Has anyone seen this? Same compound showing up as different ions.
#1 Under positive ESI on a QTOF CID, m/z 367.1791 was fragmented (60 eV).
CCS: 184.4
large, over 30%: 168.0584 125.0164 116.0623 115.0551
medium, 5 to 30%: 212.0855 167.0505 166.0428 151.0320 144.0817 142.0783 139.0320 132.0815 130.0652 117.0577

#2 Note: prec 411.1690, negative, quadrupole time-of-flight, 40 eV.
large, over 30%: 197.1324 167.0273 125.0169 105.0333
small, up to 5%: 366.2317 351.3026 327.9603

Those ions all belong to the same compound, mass 366.1718 from 367.1791 as [M+H]+, 366.1708 from 411.1690 as [M+HCOO]-.
FORMULA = C19H27ClN2O3
FRAGMENTS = from the [M+H]+ precursor, 168.0584 C9H11ClN+; 151.0320 C9H8Cl+; 125.0164 C7H6Cl+; 116.0623 C9H8+; 115.0551 C9H7+
SMILES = CC1C(c2cccc(Cl)c2)OCCN1C(=O)NCCC1CCCOC1
